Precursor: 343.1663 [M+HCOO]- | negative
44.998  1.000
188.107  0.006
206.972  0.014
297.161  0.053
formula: C18H22N2O2
neutral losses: CH2O2 (formic acid from the adduct) to 297.161
rdbe: 9
groups: amide, benzene ring
smiles: Cc1noc(C)c1CNC(=O)CC1CCCc2ccccc21
instrument: Orbitrap ID-X
collision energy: NCE 15%
